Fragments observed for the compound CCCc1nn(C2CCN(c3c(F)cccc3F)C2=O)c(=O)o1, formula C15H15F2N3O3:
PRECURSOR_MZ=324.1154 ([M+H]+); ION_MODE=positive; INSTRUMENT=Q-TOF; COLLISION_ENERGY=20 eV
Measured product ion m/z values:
Large (30-100%): [324.1155, 142.0470, 211.0681]
Medium (5-30%): [280.1258, 213.0834, 184.0810, 253.1138]
Small (0-5%): [183.0731, 167.0542, 195.0732, 168.0617]
